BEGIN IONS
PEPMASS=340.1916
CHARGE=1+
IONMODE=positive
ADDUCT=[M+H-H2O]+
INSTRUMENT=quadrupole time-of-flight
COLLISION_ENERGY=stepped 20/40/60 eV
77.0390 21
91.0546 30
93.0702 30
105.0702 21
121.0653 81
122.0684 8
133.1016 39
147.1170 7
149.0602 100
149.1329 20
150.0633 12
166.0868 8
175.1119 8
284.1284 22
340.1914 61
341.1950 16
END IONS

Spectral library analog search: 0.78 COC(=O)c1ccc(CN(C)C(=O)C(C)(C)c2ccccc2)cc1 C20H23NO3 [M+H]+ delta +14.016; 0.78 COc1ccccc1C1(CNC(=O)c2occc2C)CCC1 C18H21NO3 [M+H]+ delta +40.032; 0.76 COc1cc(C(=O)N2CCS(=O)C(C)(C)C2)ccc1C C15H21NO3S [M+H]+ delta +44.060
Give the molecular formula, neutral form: C21H27NO4
Indicative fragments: 91.0546 = benzyl/tropylium, 77.0390 = phenyl
Structure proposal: COC(=O)c1ccc(CNC(=O)CC23CC4CC(CC(O)(C4)C2)C3)cc1
